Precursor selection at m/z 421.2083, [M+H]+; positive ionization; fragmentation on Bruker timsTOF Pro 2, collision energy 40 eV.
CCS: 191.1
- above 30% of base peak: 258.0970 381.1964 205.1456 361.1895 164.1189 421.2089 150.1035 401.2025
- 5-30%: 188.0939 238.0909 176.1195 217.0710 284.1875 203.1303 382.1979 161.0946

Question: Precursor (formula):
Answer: C19H24F3N8+
Question: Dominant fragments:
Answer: 381.1964 C19H22FN8+, 258.0970 C10H11F3N5+, 205.1456 C11H17N4+
Question: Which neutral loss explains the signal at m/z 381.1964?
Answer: F2H2
Question: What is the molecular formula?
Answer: C19H23F3N8
Question: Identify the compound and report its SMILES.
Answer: C(F)(F)(F)c1nnc2c(C)c(C)c(N3CCN(c4cc(C5(C)CC5)n[nH]4)CC3)nn12
